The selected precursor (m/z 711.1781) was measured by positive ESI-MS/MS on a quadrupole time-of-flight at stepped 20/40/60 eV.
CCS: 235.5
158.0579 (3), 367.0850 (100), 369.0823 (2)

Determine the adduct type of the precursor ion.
[2M+Na]+
Give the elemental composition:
C16H16N4O3S
Any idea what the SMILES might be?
Cc1cc(C)c(CNC(=O)Cn2cnc3sccc3c2=O)c(=O)[nH]1
